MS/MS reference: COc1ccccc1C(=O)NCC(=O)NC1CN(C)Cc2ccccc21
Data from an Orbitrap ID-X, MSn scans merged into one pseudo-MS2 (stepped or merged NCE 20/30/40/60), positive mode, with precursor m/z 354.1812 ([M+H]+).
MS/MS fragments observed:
- MEDIUM, 5-30%: 103.054, 105.070, 163.123, 192.066, 354.181
- TALL, above 30% of base peak: 135.044, 144.081, 146.096
